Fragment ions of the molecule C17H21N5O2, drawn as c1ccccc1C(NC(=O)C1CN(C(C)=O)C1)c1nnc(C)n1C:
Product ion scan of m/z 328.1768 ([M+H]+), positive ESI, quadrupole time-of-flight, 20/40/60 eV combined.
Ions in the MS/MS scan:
strong (>30%): 98.0716 106.0655 117.0576 164.0820 186.1027 328.1772
medium (5-30%): 79.0547 84.0448 91.0545 116.0498 126.0553 136.0873 145.0767 146.0967 190.0866 203.1293 231.1130 269.1399
weak (<5%): 104.0498 223.1192
CCS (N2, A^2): 175.1
